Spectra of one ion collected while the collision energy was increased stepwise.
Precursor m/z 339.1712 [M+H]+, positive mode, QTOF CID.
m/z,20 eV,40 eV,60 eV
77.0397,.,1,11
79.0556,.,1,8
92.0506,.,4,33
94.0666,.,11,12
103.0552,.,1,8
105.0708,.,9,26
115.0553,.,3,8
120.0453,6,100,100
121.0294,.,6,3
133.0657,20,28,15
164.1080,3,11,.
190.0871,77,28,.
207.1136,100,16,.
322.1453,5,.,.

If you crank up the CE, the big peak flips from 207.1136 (C11H15N2O2+) to 120.0453 (C7H6NO+).
Question: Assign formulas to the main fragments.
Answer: 207.1136 C11H15N2O2+, 190.0871 C11H12NO2+, 164.1080 C10H14NO+, 133.0657 C9H9O+, 120.0453 C7H6NO+, 105.0708 C8H9+, 94.0666 C6H8N+, 92.0506 C6H6N+
Question: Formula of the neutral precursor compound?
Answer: C20H22N2O3
Question: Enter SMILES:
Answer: CC(C)C(=O)Nc1ccc(C(=O)NC2c3ccccc3CC2O)cc1
